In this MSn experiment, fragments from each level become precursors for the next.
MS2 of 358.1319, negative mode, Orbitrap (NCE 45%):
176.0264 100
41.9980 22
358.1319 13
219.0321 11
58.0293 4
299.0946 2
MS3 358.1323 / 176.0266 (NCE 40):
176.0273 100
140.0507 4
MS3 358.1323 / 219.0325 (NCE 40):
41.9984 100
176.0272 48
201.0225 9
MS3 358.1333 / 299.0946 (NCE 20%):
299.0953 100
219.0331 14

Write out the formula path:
C19H21ClN3O2-, minus C9H14N2O2 gives C10H7ClN-
C19H21ClN3O2-, minus C8H13NO gives C11H8ClN2O-
C19H21ClN3O2-, minus C2H5NO gives C17H16ClN2O-
Question: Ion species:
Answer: [M-H]-
Question: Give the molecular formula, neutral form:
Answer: C19H22ClN3O2
Question: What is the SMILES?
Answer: CC(=O)NC1CCC(NC(=O)c2cc(-c3ccc(Cl)cc3)c[nH]2)CC1
